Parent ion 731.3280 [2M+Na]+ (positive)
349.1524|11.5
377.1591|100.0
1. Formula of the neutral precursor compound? C19H22N4O3
2. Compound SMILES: Cc1ccc(C(=O)NC2CC(C(=O)O)CC2n2cc(C3CC3)nn2)cc1
3. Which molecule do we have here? (3S,4R)-3-(4-cyclopropyl-1H-1,2,3-triazol-1-yl)-4-(4-methylbenzamido)cyclopentane-1-carboxylic acid
4. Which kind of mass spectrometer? Bruker timsTOF Pro 2
5. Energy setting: 20/40/60 eV combined
6. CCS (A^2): 271.4
